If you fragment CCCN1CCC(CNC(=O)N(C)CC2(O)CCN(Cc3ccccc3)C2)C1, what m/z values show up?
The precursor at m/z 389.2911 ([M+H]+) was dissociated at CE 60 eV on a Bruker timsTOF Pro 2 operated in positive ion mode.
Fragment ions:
- Big peaks, over 30%: 169.1347
- Mid-size peaks, 5 to 30%: 82.0659 84.0817 91.0550 124.1128 126.1288 127.0875
- Small peaks, up to 5%: 98.0968
Ion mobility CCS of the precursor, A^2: 196.2
